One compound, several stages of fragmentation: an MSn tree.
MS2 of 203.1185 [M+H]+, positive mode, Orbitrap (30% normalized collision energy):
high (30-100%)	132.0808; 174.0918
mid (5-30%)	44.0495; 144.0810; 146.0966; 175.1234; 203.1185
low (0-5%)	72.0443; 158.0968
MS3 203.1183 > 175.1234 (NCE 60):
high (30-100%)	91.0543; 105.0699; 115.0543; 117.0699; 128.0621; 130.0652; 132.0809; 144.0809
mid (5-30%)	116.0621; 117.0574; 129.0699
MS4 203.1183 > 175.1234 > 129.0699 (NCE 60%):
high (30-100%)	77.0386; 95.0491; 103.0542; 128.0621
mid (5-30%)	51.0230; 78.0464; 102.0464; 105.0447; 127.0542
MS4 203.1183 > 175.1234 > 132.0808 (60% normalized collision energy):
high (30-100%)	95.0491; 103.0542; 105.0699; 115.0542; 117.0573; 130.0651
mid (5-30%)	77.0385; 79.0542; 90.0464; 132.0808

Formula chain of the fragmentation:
C12H15N2O+ -(CO)-> C11H15N2+ -(CH6N2)-> C10H9+
C12H15N2O+ -(CO)-> C11H15N2+ -(C2H5N)-> C9H10N+
Formula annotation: C12H14N2O
Annotated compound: L-Praziquanamine
Please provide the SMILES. O=C1CNCC2c3ccccc3CCN12
